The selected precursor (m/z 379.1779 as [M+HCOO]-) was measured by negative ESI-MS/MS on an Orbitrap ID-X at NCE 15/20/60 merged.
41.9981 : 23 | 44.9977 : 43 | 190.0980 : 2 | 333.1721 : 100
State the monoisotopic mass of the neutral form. 334.1794
So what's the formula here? C20H22N4O
Any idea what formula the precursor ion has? C21H23N4O3-
Assign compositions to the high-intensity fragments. 333.1721 C20H21N4O-; 41.9981 CNO-
Structure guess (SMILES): O=C(NCCc1c[nH]c2ccccc12)c1ccc(NCC2CC2)nc1
